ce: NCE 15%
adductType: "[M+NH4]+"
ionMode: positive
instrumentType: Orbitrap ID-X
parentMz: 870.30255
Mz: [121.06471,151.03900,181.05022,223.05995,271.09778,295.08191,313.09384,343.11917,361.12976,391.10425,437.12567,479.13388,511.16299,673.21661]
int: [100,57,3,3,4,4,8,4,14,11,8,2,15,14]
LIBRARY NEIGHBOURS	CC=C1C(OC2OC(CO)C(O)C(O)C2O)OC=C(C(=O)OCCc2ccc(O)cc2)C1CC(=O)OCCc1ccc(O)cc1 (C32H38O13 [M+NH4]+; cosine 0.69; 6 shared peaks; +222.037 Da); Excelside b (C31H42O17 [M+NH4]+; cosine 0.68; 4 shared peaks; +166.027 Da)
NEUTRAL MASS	852.2688
FORMULA	C39H48O21
RDBE	16
SMILES	COC(=O)C1=COC(OC2OC(CO)C(O)C(O)C2O)C(=CCOC(=O)c2ccc(OC3OC(CO)C(O)C(O)C3O)c(OC)c2)C1CC(=O)OCCc1ccc(O)cc1
